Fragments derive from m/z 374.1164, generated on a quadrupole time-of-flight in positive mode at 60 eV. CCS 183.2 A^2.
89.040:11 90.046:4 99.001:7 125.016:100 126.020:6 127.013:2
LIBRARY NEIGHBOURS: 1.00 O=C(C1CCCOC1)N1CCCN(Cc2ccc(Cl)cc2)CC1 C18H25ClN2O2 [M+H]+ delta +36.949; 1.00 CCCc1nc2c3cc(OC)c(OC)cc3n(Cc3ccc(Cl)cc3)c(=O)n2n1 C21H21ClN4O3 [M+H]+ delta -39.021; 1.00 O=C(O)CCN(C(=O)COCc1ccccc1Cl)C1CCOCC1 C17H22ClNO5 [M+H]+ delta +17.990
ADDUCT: [M+H]+
NEUTRAL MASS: 373.1081
CANDIDATE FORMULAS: C20H20ClNO4 (+2.8 ppm), C11H24N3O7PS (+5.0 ppm), C14H29ClNO2PS2 (+6.8 ppm); 117 CHNOPSFCl formulas within 10 ppm
FORMULA: C20H20ClNO4
FRAGMENTS: 125.016 C7H6Cl+; 89.040 C7H5+
DIAGNOSTIC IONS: 125.016 = chlorobenzyl
RDBE: 11
SMILES: O=C(O)C1CCN(C(=O)c2ccccc2OCc2ccccc2Cl)CC1
